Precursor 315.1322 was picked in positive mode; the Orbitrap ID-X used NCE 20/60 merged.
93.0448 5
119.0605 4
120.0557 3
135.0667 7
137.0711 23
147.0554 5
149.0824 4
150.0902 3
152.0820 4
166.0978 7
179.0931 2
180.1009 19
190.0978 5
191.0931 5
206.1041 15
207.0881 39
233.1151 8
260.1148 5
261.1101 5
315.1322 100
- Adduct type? [M+H]+
- Monoisotopic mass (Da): 314.1240
- Proposed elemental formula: C13H14N8O2
- Annotate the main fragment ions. 206.1041 C9H12N5O+; 166.0978 C8H12N3O+; 135.0667 C6H7N4+
- Can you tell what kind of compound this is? Organonitrogen compounds / Amines
- Give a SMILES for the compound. O=c1c(-n2ccnn2)c[nH]n1-c1cc(N2CCOCC2)ncn1
- Common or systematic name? Molidustat
